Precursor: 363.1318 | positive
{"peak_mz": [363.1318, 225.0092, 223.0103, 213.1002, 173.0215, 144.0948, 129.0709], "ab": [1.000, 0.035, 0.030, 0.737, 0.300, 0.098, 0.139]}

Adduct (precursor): [M+Na]+. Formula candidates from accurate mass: C19H20N2O4 (+0.8 ppm), C20H21FN2S (+4.8 ppm), C12H22F6N2S (+5.3 ppm), C22H22ClF (+9.3 ppm); 64 CHNOPSFCl formulas within 10 ppm. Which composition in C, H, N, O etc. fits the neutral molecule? C19H20N2O4. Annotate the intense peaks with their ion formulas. 213.1002 C11H14N2NaO+; 173.0215 C8H6NaO3+; 129.0709 C10H9+. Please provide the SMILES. COc1cccc(C(=O)NC2CC(C)N(c3ccccc3)C2=O)c1O. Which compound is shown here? 2-hydroxy-3-methoxy-N-(5-methyl-2-oxo-1-phenylpyrrolidin-3-yl)benzamide. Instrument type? Bruker timsTOF Pro 2. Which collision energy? stepped 20/40/60 eV. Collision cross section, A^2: 190.4.
